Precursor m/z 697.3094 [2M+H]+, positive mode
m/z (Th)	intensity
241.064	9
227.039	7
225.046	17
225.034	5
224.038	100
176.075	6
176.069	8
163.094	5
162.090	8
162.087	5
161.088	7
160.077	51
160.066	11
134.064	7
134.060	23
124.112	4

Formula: C18H24N2O3S
Smiles: CC(=O)N1CCc2cc(S(=O)(=O)NCCC3=CCCCC3)ccc21
Instrument: Bruker timsTOF Pro 2
Collision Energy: 60 eV
Ccs: 255.3
